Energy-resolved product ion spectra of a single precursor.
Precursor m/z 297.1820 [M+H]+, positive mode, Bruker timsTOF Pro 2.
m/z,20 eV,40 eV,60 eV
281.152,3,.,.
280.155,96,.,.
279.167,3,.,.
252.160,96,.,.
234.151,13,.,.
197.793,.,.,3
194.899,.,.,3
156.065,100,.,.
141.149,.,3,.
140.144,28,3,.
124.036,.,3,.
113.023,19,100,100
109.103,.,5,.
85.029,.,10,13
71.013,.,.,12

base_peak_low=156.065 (C7H10NO3+); base_peak_high=113.023 (C5H5O3+)
Q: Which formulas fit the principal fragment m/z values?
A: 280.155 C15H22NO4+, 252.160 C14H22NO3+, 234.151 C14H20NO2+, 156.065 C7H10NO3+, 140.144 C9H18N+, 113.023 C5H5O3+, 85.029 C4H5O2+, 71.013 C3H3O2+
Q: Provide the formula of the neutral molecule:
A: C15H24N2O4
Q: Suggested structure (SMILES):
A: NC(=O)CN(CCC1CCCCC1)C(=O)C1CC1C(=O)O
